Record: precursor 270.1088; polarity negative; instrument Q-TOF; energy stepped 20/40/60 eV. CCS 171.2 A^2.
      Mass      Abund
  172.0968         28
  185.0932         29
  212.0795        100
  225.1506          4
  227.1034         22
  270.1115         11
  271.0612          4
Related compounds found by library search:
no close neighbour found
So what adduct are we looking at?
[M-H]-
Candidate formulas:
C14H22ClNS (-0.3 ppm), C11H17N3O5 (-2.7 ppm), C10H23FNO2PS (-3.8 ppm), C15H17N3S (+6.5 ppm), C8H18FN3O6 (-7.0 ppm); 21 CHNOPSFCl formulas within 10 ppm
Which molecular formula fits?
C11H17N3O5
Elemental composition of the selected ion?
C11H16N3O5-
Product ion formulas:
227.1034 C10H15N2O4-; 212.0795 C9H12N2O4-; 172.0968 C8H14NO3-
RDB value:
5
SMILES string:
CCOC1COCC1NC(=O)Cn1nc(C)oc1=O
Which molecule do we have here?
rac-N-[(3R,4S)-4-ethoxyoxolan-3-yl]-2-(5-methyl-2-oxo-2,3-dihydro-1,3,4-oxadiazol-3-yl)acetamide
